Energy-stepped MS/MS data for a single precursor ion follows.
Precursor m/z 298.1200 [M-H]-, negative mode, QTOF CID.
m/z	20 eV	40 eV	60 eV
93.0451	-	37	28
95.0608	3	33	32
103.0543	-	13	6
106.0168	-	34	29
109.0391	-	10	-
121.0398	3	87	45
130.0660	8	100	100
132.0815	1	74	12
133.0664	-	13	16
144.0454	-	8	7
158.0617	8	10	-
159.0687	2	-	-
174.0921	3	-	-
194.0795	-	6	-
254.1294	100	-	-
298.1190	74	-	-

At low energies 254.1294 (C15H16N3O-) dominates the spectrum; 130.0660 (C9H8N-) does so at high energies.
Main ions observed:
254.1294 C15H16N3O-, 133.0664 C9H9O-, 132.0815 C9H10N-, 130.0660 C9H8N-, 121.0398 C6H5N2O-, 106.0168 C5H2N2O-, 103.0543 C8H7-, 95.0608 C5H7N2-
Based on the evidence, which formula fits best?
C16H17N3O3
Enter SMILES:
Cn1cc(CC(=O)N2CCc3c(cccc3C(=O)O)C2)cn1
What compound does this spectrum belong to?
2-[2-(1-methyl-1H-pyrazol-4-yl)acetyl]-1,2,3,4-tetrahydroisoquinoline-5-carboxylic acid
